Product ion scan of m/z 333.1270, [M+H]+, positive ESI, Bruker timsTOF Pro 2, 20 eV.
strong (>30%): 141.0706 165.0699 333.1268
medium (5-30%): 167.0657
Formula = C17H20N2O3S
Fragments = 141.0706 C11H9+
Groups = amide; sulfonamide; benzene ring; pyrrolidine
Smiles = O=S(C)(=O)NC1CCN(C(=O)Cc2cccc3ccccc23)C1
Name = N-{1-[2-(naphthalen-1-yl)acetyl]pyrrolidin-3-yl}methanesulfonamide
